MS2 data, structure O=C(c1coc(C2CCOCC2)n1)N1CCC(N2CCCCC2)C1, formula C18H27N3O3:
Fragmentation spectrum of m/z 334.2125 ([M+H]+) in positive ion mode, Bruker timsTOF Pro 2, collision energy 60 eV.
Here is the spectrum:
94.0659  69 / 96.0818  37 / 106.0660  54 / 110.0972  29 / 122.0614  63 / 124.0763  29 / 126.1160  56 / 134.0612  37 / 138.1288  31 / 150.0562  87 / 152.0719  67 / 180.0669  100
Ion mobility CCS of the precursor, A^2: 183.2
